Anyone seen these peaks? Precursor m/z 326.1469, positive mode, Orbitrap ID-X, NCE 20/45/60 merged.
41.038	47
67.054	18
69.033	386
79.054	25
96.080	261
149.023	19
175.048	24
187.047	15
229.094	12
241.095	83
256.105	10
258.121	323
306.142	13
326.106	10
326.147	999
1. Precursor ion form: [M+H]+
2. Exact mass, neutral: 325.1402
3. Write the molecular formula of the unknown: C16H18F3N3O
4. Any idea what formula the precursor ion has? C16H19F3N3O+
5. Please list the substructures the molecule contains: amide; pyridine; pyrrolidine; trifluoromethyl
6. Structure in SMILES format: O=C(C1CC1)N1CCC2CN(c3ccc(C(F)(F)F)cn3)CC21
